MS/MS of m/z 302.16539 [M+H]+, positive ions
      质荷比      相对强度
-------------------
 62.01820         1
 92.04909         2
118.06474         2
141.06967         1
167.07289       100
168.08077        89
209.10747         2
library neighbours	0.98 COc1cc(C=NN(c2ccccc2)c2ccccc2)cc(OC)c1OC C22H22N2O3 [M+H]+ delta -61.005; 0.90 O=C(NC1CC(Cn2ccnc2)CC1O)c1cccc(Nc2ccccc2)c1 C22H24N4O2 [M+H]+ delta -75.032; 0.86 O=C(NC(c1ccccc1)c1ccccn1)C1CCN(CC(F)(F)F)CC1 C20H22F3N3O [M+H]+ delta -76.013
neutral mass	301.1579
candidate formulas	C20H19N3 (+0.7 ppm), C9H24FN5O3S (-0.9 ppm), C12H20F5N3 (+1.2 ppm); 10 CHNOPSFCl formulas within 5 ppm
formula	C20H19N3
precursor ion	C20H20N3+
fragments	168.08077 C12H10N+; 167.07289 C12H9N+
smiles	Nc1ccc(C(C)=NN(c2ccccc2)c2ccccc2)cc1
name	4-[(1E)-1-(diphenylhydrazinylidene)ethyl]aniline
instrument	Orbitrap ID-X
collision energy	NCE 60
